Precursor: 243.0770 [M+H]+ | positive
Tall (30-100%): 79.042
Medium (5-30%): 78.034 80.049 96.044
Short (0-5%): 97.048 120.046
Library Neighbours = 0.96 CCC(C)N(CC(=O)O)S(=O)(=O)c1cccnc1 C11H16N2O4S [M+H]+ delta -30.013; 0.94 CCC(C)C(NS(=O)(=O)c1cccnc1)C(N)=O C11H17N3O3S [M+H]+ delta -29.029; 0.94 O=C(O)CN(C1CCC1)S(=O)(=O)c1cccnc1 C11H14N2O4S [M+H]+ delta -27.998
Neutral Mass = 242.0691
Candidate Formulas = C5H12ClFN6O2 (+1.2 ppm), C13H10N2O3 (+2.4 ppm), C11H15O4P (-4.4 ppm); 23 CHNOPSFCl formulas within 10 ppm
Formula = C13H10N2O3
Precursor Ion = C13H11N2O3+
Smiles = O=C(O)c1ccc(NC(=O)c2ccncc2)cc1
Name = 4-(pyridine-4-amido)benzoic acid
Instrument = Bruker timsTOF Pro 2
Collision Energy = 60 eV
Ccs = 163.3
